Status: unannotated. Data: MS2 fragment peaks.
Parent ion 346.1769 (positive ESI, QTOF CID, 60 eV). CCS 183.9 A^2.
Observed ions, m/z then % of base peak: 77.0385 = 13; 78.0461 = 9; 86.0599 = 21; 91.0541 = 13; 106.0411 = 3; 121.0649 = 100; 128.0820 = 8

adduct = [M+H]+
formula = C18H23N3O4
smiles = COc1ccc(CC(=O)N2CCOC(c3noc(C(C)C)n3)C2)cc1
